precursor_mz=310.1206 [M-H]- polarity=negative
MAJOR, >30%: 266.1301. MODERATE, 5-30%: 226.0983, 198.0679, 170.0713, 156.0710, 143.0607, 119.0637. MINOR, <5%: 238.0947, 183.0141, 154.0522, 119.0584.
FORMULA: C17H17N3O3
RDBE: 11
GROUPS: carboxylic acid, amide, benzene ring, pyrazole
SMILES: c1cc(C(=O)O)nn1-c1cccc(CNC(=O)C2CC23CC3)c1
INSTRUMENT: Bruker timsTOF Pro 2
COLLISION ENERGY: stepped 20/40/60 eV
CCS: 185.1
